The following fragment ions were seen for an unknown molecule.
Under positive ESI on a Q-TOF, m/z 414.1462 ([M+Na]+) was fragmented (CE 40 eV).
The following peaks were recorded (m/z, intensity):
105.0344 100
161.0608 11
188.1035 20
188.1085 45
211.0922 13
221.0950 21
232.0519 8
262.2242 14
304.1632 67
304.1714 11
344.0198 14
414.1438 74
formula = C19H25N3O4S
smiles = CC(C)c1cc(CNS(=O)(=O)C2CCCN(C(=O)c3ccccc3)C2)on1
name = 1-benzoyl-N-{[3-(propan-2-yl)-1,2-oxazol-5-yl]methyl}piperidine-3-sulfonamide
